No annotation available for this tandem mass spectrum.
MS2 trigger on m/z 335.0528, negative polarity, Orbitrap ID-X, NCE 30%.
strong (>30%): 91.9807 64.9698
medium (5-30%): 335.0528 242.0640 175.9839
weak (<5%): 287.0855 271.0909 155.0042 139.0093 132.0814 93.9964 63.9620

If [M-H]- is correct, the neutral compound is 335.0528 + 1.0073 = 336.0601 Da.
How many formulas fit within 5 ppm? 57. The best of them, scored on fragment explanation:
C15H16N2O3S2 -0.5 ppm, 100%
C7H18ClFN6O2S2 -1.3 ppm, 100%
C8H22ClN4O2PS2 -2.8 ppm, 98%
Fragment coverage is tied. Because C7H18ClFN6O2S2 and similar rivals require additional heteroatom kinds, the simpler C15H16N2O3S2 is chosen (-0.5 ppm; RDBE 9).
Major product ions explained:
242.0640 C14H12NOS-, loss of CH3NO2S
175.9839 C5H6NO2S2-, loss of C10H9NO
93.9964 CH4NO2S-, loss of C14H11NOS
91.9807 CH2NO2S-, loss of C14H13NOS
64.9698 HO2S-, loss of C15H14N2OS
63.9620 O2S-, loss of C15H15N2OS
Cleaved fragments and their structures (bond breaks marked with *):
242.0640 *c1csc(C(=O)N2CCc3cccc(C)c32)c1
175.9839 *c1cc(S(=O)(=O)NC)cs1
93.9964 *S(=O)(=O)NC
91.9807 *S(=O)(=O)NC
Compound: CNS(=O)(=O)c1csc(C(=O)N2CCc3cccc(C)c32)c1; Formula: C15H16N2O3S2
